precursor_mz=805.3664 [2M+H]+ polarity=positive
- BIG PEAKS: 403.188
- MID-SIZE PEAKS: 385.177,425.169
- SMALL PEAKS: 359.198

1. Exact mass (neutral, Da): 402.1791
2. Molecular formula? C21H26N2O6
3. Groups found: carboxylic acid, amide, methoxy, benzene ring
4. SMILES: Cc1onc(C)c1CCC(=O)N1CCc2cc(OC)c(OC)cc2C1CC(=O)O
5. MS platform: Bruker timsTOF Pro 2
6. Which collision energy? 20 eV
7. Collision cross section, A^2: 276.0
